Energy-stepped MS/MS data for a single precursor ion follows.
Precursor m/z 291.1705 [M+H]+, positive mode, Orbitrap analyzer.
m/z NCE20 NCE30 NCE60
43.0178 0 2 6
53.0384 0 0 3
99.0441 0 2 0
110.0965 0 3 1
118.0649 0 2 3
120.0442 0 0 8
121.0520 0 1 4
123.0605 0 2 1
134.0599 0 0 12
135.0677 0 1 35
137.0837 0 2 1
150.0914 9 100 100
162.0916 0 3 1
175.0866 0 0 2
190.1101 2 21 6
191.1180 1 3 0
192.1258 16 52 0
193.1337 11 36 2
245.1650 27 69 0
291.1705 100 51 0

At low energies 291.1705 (C16H23N2O3+) dominates the spectrum; 150.0914 (C9H12NO+) does so at high energies.
fragments: 245.1650 C15H21N2O+, 193.1337 C11H17N2O+, 192.1258 C11H16N2O+, 190.1101 C11H14N2O+, 150.0914 C9H12NO+, 135.0677 C8H9NO+, 134.0599 C8H8NO+
formula: C16H22N2O3
smiles: COc1ccccc1N1CCN(C(C(=O)O)C2CC2)CC1
